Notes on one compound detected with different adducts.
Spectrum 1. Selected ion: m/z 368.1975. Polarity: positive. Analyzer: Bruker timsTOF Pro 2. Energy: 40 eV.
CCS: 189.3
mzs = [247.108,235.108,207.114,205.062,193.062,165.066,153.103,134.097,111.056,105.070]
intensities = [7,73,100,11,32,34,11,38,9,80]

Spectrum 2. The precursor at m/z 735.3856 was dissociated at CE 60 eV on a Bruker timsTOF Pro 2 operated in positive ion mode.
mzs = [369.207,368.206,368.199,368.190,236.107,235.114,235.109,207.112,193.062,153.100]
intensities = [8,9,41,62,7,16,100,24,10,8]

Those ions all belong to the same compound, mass 367.1902 from 368.1975 as [M+H]+, 367.1892 from 735.3856 as [2M+H]+.
formula	C21H25N3O3
fragments	from the [M+H]+ precursor, 235.108 C12H15N2O3+, 207.114 C11H15N2O2+, 165.066 C8H9N2O2+, 134.097 C9H12N+, 105.070 C8H9+
smiles	N(C(=O)C1CC(=O)N(CCc2ccccc2)C1)c1ccc(=O)n(CCC)c1
